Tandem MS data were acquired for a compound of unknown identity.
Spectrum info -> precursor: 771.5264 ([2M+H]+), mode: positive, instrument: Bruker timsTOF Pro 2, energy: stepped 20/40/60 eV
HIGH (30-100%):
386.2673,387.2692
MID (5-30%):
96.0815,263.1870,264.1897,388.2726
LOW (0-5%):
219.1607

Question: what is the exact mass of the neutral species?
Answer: 385.2590
Question: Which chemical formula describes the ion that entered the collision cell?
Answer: C40H63N14O2+
Question: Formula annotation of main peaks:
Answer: 386.2673 C20H32N7O+; 263.1870 C14H23N4O+; 96.0815 C6H10N+
Question: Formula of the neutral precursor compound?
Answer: C20H31N7O
Question: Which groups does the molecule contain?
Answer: tertiary amine; piperidine
Question: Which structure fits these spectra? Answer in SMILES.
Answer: N1(Cc2nnc(C3CC3)n2C)CCCC(n2ncc(N(C)C(C)C)cc2=O)C1
